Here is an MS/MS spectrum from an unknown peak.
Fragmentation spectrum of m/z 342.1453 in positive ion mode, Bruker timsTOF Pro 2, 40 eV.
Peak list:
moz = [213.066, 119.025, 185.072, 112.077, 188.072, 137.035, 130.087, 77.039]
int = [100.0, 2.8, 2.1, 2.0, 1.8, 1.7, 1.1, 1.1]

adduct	[M+H]+
neutral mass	341.1376
precursor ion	C18H20N3O4+
formula	C18H19N3O4
groups	carboxylic acid; urea; benzene ring; pyridine; piperidine
smiles	O=C(O)C1CCN(C(=O)Nc2ccnc(Oc3ccccc3)c2)CC1
